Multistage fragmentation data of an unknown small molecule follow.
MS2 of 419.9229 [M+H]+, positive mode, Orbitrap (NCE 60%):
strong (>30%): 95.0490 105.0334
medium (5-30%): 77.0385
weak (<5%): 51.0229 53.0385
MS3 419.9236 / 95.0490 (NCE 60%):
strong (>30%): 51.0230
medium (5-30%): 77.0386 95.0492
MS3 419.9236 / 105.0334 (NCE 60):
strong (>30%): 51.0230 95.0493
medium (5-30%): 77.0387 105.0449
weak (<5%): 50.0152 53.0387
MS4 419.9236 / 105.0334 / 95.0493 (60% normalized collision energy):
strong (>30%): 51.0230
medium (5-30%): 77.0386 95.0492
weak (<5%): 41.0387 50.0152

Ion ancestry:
C17H12Br2NO2+, minus C11H5Br2NO gives C6H7O+
C17H12Br2NO2+, minus C10H7Br2NO gives C7H5O+
Identify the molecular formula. C17H11Br2NO2. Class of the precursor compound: Haloquinolines. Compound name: Broxaldine. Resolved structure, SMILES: c1ccc(C(=O)Oc2c(Br)cc(Br)c3ccc(C)nc23)cc1.
